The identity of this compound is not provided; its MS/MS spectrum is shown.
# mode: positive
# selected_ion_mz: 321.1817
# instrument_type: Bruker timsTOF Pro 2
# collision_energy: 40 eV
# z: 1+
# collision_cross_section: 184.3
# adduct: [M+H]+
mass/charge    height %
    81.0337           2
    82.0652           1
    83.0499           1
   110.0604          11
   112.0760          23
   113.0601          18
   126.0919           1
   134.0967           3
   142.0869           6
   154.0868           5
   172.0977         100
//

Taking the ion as [M+H]+, the neutral mass is 321.1817 - 1.0073 = 320.1744 Da.
26 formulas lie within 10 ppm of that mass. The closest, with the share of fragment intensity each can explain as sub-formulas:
C14H25FN2O5 -1.0 ppm, 98%
C17H24N2O4 +2.5 ppm, 99%
C11H25N6O3P +5.8 ppm, 99%
C10H21FN8O3 +7.4 ppm, 99%
Tied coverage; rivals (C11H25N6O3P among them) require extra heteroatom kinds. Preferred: C17H24N2O4, +2.5 ppm, RDBE 7.
Main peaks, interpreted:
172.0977 C8H14NO3+, loss of C9H11NO
142.0869 C7H12NO2+, loss of C10H13NO2
113.0601 C6H9O2+, loss of C11H16N2O2
112.0760 C6H10NO+, loss of C11H15NO3
110.0604 C6H8NO+, loss of C11H17NO3
Fragments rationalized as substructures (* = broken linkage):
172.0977 *CN1CCC(O)(C(=O)OC)CC1
112.0760 *CN1CCC(*)(O)CC1
110.0604 *CN1CCC(*)(O)CC1
Everything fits CCc1cccc(NC(=O)CN2CCC(O)(C(=O)OC)CC2)c1, a C17H24N2O4 molecule.
